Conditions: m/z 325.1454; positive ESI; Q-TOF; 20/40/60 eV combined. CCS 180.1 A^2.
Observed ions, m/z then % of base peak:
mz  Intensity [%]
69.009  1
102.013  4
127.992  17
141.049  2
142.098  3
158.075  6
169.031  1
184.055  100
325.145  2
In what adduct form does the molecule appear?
[M+H]+
Molecule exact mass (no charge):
324.1368
Elemental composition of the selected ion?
C13H21N6O2S+
Which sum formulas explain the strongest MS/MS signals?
184.055 C7H10N3OS+, 158.075 C6H12N3S+, 142.098 C6H12N3O+, 127.992 C3H2N3OS+, 102.013 C2H4N3S+
m/z 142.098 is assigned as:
C6H12N3O+
Interpret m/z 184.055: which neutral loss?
C6H11N3O
From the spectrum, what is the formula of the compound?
C13H20N6O2S
IHD?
7
Which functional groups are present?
urea
In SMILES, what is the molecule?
Cc1noc(C(C)(C)NC(=O)Nc2nnc(C(C)(C)C)s2)n1
